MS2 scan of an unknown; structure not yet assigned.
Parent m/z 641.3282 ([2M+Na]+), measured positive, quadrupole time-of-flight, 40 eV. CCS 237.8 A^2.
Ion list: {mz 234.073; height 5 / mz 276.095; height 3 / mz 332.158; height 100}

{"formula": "C15H23N3O4", "groups": "carboxylic acid; amide; pyrrolidine", "smiles": "CC1(C(=O)O)CCN(C(=O)CCc2nc(C(C)(C)C)no2)C1"}
